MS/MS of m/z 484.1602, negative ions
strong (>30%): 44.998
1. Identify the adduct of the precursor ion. [M+HCOO]-
2. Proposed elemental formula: C23H20F3N5O
3. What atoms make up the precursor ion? C24H21F3N5O3-
4. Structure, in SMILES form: N#Cc1ccc(N2CCCN(C(=O)c3ccn(-c4cccc(C(F)(F)F)c4)n3)CC2)cc1
5. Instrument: Orbitrap ID-X
6. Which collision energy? NCE 15%
